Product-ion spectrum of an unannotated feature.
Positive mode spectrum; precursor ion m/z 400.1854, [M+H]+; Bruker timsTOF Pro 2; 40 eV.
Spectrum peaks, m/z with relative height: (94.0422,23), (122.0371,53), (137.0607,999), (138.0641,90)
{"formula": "C19H24F3N3O3", "rdbe": "8", "smiles": "COc1ccc(CN2CCOCC2c2c(C)nn(CC(F)(F)F)c2C)cc1O"}
